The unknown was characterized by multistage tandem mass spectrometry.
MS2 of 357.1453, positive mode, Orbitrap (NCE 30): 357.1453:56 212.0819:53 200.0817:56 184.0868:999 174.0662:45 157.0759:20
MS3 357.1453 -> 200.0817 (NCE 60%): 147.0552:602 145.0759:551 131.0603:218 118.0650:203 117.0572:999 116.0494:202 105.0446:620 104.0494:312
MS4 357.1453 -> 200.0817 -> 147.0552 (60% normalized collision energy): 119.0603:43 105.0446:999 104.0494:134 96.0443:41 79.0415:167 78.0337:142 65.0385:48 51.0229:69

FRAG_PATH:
C20H17N6O+ -(C9H7N3)-> C11H10N3O+ -(C3H3N)-> C8H7N2O+
{"adduct": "[M+H]+", "formula": "C20H16N6O", "smiles": "O=c1ccc(-c2ccncc2)nn1C1CN(c2cnc3ccccc3n2)C1"}
